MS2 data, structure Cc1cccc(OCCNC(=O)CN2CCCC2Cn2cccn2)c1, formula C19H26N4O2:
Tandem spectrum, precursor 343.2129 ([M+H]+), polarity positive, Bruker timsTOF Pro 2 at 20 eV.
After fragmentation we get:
m/z int
96.081 12
164.119 38
275.176 67
343.213 100
